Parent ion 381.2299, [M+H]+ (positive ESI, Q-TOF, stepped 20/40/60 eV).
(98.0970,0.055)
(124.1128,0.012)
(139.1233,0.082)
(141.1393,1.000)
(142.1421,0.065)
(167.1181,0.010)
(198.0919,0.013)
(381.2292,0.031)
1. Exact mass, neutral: 380.2212
2. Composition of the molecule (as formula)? C22H28N4O2
3. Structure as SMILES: C1CCC2CN(C(=O)NCc3ccc(Cn4ccccc4=O)cc3)CCN2C1
